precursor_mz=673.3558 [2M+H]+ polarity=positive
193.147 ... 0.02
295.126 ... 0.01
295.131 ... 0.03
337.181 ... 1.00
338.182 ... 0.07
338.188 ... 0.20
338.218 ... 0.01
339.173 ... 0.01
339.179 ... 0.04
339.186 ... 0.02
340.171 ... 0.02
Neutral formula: C15H24N6OS. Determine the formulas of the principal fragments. 337.181 C15H25N6OS+. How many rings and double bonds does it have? 7. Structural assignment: COCCc1nsc(N2CCC(c3nncn3C(C)C)CC2)n1. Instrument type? Bruker timsTOF Pro 2. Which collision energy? 40 eV. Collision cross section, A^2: 244.9.
